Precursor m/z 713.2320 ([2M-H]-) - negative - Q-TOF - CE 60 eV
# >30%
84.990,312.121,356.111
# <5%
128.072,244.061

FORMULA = C17H18F3NO4
FRAGMENTS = 84.990 CF3O-
SMILES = C1CCN(C(=O)C2CC2c2ccccc2OC(F)(F)F)CC1C(=O)O
